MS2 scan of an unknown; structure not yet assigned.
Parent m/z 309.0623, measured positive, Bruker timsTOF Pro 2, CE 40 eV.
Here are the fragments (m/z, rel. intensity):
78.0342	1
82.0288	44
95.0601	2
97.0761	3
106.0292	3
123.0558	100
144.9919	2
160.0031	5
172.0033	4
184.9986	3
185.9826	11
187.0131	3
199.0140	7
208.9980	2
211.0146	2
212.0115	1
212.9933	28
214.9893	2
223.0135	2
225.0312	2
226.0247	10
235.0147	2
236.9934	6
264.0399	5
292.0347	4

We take [M+H]+, so the intact neutral weighs 309.0623 - 1.0073 = 308.0550 Da.
Formula: C13H10F2N4OS, +2.2 ppm, RDBE 10 (one of 71 candidates at 10 ppm).
Working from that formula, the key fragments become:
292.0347 C13H8F2N3OS+, loss of ammonia (H3N)
212.9933 C8H3F2N2OS+, loss of C5H8N2
184.9986 C7H3F2N2S+, loss of C6H8N2O
172.0033 C7H4F2NS+, loss of C6H7N3O
123.0558 C6H7N2O+, loss of C7H4F2N2S
97.0761 C5H9N2+, loss of C8H2F2N2OS
Substructures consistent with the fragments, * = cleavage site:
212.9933 *C(=O)Nc1nc2cc(F)c(F)cc2s1
184.9986 *Nc1nc2cc(F)c(F)cc2s1
172.0033 *c1nc2cc(F)c(F)cc2s1
123.0558 *C(=O)c1cnn(C)c1C
Answer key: N-(5,6-difluoro-1,3-benzothiazol-2-yl)-1,5-dimethyl-1H-pyrazole-4-carboxamide (C13H10F2N4OS); SMILES Cc1c(C(=O)Nc2nc3cc(F)c(F)cc3s2)cnn1C
